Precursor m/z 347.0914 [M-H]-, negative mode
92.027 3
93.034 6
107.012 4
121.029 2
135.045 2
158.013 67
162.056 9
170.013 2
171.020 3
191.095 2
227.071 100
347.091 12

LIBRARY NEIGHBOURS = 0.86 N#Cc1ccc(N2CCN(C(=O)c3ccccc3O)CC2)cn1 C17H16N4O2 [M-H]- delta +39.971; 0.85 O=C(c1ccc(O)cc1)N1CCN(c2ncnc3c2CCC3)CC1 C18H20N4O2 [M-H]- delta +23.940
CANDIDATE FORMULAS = C12H22ClFO8 (-0.1 ppm), C16H17ClN4O3 (-0.7 ppm), C11H14F2N6O5 (-2.0 ppm), C14H18F2N2O4S (+9.0 ppm); 104 CHNOPSFCl formulas within 10 ppm
FORMULA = C16H17ClN4O3
RDBE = 10
SMILES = COc1ncc(Cl)c(N2CCN(C(=O)c3ccc(O)cc3)CC2)n1
INSTRUMENT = Bruker timsTOF Pro 2
COLLISION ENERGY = 40 eV
CCS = 188.2
